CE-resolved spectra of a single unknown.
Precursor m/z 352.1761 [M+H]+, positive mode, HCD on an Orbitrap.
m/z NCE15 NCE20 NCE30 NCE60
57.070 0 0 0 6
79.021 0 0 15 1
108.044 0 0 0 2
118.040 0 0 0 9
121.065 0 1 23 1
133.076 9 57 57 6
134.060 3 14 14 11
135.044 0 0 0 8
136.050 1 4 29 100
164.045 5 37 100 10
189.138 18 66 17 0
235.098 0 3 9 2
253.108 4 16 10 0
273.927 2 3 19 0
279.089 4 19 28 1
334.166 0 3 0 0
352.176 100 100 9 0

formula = C19H21N5O2
smiles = Cc1cc(C(=O)NCC(C)C)ccc1NC(=O)c1ccc2[nH]ncc2n1
